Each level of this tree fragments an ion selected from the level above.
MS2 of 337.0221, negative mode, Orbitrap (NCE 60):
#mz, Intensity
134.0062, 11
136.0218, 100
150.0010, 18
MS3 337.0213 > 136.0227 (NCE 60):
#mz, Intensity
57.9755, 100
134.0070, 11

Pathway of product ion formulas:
C15H11ClFN2O2S- -(C8H5ClFNO2)-> C7H6NS-
ADDUCT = [M+Cl]-
FORMULA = C15H11FN2O2S
SMILES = O=C(Cn1c(=O)sc2ccccc21)Nc1cccc(F)c1
